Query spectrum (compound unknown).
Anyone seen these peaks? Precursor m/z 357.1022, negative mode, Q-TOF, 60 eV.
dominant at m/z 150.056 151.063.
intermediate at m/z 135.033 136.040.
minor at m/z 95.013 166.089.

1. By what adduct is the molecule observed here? [M-H]-
2. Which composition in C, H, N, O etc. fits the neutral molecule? C19H19ClN2O3
3. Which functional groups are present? amide, methoxy, benzene ring, indole, aryl chloride
4. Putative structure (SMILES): COc1cc(OC)cc(N(C)C(=O)Cc2c[nH]c3ccc(Cl)cc23)c1
